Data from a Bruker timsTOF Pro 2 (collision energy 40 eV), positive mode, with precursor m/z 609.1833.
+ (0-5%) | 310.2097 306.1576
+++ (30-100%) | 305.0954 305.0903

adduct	[2M+H]+
formula	C15H16N2O3S
precursor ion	C30H33N4O6S2+
fragments	305.0954 C15H17N2O3S+
